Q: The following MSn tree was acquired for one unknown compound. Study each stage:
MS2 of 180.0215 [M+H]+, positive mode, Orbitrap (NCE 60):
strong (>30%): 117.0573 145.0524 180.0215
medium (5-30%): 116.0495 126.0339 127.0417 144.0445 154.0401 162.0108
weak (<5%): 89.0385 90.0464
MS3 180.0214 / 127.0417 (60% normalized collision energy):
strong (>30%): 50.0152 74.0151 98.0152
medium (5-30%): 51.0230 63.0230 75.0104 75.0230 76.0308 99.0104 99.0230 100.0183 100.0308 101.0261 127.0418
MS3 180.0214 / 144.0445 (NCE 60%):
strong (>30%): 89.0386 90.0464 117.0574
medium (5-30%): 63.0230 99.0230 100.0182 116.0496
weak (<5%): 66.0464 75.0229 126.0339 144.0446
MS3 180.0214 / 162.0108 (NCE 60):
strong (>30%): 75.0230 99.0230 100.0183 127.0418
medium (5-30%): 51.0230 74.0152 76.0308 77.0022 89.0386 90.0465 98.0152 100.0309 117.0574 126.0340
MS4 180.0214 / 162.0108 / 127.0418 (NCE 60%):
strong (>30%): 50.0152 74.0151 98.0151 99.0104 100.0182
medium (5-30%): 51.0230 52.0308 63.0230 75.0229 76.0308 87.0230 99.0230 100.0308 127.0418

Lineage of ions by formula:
C9H7ClNO+, minus ClH2O gives C9H5N+
C9H7ClNO+, minus ClH gives C9H6NO+
C9H7ClNO+, minus H2O gives C9H5ClN+, minus Cl gives C9H5N+
What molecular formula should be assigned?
C9H6ClNO
Compound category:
Organoheterocyclic compounds > Quinolines and derivatives > Haloquinolines
Assigned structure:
c1cc(Cl)c2cccnc2c1O
Any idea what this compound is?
5-CHLORO-8-HYDROXYQUINOLINE
